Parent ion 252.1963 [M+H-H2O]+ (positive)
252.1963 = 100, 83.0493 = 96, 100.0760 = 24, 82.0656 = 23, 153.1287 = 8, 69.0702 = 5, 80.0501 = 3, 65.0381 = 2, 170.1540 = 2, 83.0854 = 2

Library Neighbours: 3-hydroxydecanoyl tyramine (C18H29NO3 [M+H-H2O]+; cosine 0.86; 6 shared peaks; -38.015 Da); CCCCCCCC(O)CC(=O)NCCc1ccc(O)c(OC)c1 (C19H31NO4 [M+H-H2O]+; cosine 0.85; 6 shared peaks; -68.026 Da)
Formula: C15H27NO3
Rdbe: 3
Smiles: CC1(C)CCCC(CC(=O)NCC2(O)CCOC2)C1
Instrument: Bruker timsTOF Pro 2
Collision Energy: 20/40/60 eV combined
Ccs: 164.8
